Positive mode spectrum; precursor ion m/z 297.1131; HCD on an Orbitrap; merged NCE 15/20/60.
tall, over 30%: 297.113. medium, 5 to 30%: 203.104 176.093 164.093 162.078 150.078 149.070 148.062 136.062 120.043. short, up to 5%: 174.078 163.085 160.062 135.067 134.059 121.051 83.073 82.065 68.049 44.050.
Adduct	[M+H]+
Formula	C11H16N6O2S
Groups	sulfonamide, piperazine, imidazole, pyrimidine
Smiles	c12[nH]cnc1ncnc2N1CCN(S(C)(=O)=O)C(C)C1
